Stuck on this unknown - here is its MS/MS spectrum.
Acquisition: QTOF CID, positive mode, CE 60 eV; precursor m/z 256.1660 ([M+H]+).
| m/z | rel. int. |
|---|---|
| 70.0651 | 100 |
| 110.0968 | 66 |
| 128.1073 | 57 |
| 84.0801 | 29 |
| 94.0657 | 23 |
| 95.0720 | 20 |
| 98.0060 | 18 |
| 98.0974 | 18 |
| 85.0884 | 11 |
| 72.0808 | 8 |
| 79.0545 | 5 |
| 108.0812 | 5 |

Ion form [M+H]+; neutral M computed as 256.1660 - 1.0073 = 255.1587.
formula_candidates=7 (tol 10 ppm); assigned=C12H21N3O3; error=+1.7 ppm; rdbe=4
Proposed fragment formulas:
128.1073 C7H14NO+, loss of C5H8N2O2
110.0968 C7H12N+, loss of C5H10N2O3
98.0974 C6H12N+, loss of C6H10N2O3
95.0720 C6H9N+, loss of C6H13N2O3
94.0657 C6H8N+, loss of C6H14N2O3
84.0801 C5H10N+, loss of C7H12N2O3
70.0651 C4H8N+, loss of C8H14N2O3
Substructure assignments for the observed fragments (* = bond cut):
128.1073 *CN1CC(C)OC(C)C1
Answer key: 3-cyclopropyl-1-[2-(2,6-dimethylmorpholin-4-yl)acetyl]urea (C12H21N3O3); SMILES CC1CN(CC(=O)NC(=O)NC2CC2)CC(C)O1
